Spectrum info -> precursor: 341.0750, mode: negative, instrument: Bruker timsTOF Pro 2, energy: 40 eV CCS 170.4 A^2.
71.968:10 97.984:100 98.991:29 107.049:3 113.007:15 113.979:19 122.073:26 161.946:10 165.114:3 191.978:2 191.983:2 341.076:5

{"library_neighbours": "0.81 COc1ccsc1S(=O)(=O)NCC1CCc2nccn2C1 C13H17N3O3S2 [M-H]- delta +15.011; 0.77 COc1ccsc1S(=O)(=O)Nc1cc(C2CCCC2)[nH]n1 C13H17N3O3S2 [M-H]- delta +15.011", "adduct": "[M-H]-", "neutral_mass": "342.0820", "formula": "C13H18N4O3S2", "groups": "methoxy; tertiary amine; sulfonamide; piperazine; thiophene; imidazole", "smiles": "COc1ccsc1S(=O)(=O)N1CCN(C)C(c2ncc[nH]2)C1"}
